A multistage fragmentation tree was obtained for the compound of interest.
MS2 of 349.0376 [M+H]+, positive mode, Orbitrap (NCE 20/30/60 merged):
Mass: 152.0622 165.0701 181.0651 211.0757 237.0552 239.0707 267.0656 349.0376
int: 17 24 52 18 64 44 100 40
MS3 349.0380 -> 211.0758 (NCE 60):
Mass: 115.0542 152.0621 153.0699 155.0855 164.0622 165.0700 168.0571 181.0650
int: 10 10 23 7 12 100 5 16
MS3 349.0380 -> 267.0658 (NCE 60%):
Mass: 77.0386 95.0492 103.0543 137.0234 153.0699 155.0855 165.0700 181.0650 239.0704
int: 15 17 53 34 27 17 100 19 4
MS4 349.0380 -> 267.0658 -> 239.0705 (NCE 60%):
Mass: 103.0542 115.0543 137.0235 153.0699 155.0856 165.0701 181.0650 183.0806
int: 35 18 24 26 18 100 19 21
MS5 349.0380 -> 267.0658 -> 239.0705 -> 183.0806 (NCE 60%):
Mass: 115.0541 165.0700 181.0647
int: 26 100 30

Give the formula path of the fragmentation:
C16H13O7S+ -(C2H2O5S)-> C14H11O2+
C16H13O7S+ -(H2O3S)-> C16H11O4+ -(CO)-> C15H11O3+ -(C2O2)-> C13H11O+
Elemental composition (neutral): C16H12O7S
Structure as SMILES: COc1ccc(-c2coc3cc(O)ccc3c2=O)cc1S(=O)(=O)O
